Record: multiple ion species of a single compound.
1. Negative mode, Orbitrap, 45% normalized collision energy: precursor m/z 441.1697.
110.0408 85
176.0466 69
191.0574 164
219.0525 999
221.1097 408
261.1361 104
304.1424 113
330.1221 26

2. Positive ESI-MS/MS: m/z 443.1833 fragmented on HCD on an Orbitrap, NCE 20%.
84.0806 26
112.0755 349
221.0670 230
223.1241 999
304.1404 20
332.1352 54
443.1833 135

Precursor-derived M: 442.1770 from 441.1697 as [M-H]-, 442.1760 from 443.1833 as [M+H]+.
formula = C21H23FN6O4
fragments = from the [M-H]- precursor, 221.1097 C12H14FN2O-; 219.0525 C9H7N4O3-; 191.0574 C8H7N4O2-; 176.0466 C8H6N3O2-; 110.0408 C6H5FN-
smiles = Cn1c(=O)[nH]c(=O)c2[nH]c(CCC(=O)N3CCC(C(=O)Nc4cccc(F)c4)CC3)nc21
